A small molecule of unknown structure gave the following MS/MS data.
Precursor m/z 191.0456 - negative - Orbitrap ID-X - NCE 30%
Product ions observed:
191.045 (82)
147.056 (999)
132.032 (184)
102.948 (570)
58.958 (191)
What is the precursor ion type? [M-H]-
Neutral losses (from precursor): CO2 (carbon dioxide) to 147.056
Molecular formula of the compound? C9H8N2O3
Annotated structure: c1(C(=O)O)ccc2c(c1)[nH]c(=O)n2C
